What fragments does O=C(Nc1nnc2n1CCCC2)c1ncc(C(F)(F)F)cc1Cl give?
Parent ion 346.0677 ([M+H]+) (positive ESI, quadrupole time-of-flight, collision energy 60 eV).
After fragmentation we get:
big peaks [> 30 %] | 123.0306, 165.0777
mid-size peaks [5–30 %] | 69.0085, 137.0461, 146.0216, 179.9828, 181.9988
small peaks [≤ 5 %] | 150.0546
Collision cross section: 173.7
